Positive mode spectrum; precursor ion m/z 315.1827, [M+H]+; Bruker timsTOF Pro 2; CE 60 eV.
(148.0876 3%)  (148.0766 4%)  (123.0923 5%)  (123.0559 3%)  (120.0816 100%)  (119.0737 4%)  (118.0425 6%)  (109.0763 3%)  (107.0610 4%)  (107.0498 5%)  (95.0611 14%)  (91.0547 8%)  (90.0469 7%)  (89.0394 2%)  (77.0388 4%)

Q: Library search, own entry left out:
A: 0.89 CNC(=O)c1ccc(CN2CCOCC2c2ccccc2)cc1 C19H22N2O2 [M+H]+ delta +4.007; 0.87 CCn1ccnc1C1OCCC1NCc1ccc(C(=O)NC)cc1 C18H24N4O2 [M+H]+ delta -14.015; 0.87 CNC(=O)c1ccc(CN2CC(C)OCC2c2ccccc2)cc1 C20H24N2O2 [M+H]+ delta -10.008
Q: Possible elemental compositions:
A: C17H22N4O2 (+3.7 ppm), C12H23ClN8 (+6.4 ppm), C16H26O6 (+7.9 ppm); 26 CHNOPSFCl formulas within 10 ppm
Q: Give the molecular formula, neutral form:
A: C17H22N4O2
Q: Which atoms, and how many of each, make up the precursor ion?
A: C17H23N4O2+
Q: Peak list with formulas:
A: 123.0923 C7H11N2+, 120.0816 C8H10N+, 118.0425 C6H4N3+, 107.0498 C7H7O+, 95.0611 C5H7N2+, 91.0547 C7H7+, 90.0469 C7H6+, 77.0388 C6H5+
Q: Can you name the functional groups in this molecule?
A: amide, secondary amine, benzene ring, imidazole
Q: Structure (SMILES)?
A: C1(NCc2ccc(C(=O)NC)cc2)CCOC1c1nccn1C
